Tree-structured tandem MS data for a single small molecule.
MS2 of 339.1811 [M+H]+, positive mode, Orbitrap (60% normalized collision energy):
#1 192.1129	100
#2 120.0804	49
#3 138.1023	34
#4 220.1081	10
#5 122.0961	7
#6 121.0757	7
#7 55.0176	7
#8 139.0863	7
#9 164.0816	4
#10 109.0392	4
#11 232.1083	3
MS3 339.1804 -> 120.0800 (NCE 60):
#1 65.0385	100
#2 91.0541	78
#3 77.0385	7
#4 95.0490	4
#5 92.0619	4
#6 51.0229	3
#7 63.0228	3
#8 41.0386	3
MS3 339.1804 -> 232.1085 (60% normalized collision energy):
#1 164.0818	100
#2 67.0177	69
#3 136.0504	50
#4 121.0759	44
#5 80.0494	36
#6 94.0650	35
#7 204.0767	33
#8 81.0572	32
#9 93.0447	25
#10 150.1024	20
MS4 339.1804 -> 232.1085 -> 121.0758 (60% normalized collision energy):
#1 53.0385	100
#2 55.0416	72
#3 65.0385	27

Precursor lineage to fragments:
C19H23N4O2+ -(C11H13N3O2)-> C8H10N+
C19H23N4O2+ -(C7H9N)-> C12H14N3O2+ -(C5H5NO2)-> C7H9N2+
What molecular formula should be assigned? C19H22N4O2
Which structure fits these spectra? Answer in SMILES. Cc1ccc(N2CC(C(=O)Nc3c4c(nn3C)CCC4)CC2=O)cc1
